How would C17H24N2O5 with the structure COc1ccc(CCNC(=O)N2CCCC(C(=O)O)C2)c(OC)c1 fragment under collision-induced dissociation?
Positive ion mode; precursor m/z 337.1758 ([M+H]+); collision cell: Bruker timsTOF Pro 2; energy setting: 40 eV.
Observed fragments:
Short, up to 5%:
79.056 / 103.055 / 120.057
Medium, 5 to 30%:
105.071 / 130.087 / 135.081 / 150.068
Tall, over 30%:
84.082 / 112.076 / 128.071 / 165.092
CCS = 170.3
